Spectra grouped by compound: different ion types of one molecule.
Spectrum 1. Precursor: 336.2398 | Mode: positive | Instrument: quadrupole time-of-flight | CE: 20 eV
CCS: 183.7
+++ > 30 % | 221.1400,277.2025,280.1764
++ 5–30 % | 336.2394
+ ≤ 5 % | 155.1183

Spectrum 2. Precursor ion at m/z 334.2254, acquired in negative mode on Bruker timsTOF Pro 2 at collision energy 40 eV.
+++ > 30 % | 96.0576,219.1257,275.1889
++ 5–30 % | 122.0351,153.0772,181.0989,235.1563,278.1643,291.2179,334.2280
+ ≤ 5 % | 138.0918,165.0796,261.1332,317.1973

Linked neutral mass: 335.2325 from 336.2398 as [M+H]+; 335.2327 from 334.2254 as [M-H]-
- Formula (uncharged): C17H29N5O2
- Determine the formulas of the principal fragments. from the [M+H]+ precursor, 280.1764 C13H22N5O2+, 277.2025 C15H25N4O+, 221.1400 C11H17N4O+, 155.1183 C8H15N2O+
- Top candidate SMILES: CC(C)(C)n1nc(C)cc1NC(=O)CN1CCCCC1CC(N)=O
